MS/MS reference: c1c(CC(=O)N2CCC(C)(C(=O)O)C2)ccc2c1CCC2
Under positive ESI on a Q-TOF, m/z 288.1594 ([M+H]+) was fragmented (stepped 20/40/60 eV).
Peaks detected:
<mass>84.081 91.055 112.076 115.055 116.062 129.070 130.087 131.086 242.155 288.160</mass>
<relInt>24 21 14 8 14 6 43 79 3 100</relInt>
Ion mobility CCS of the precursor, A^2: 171.6
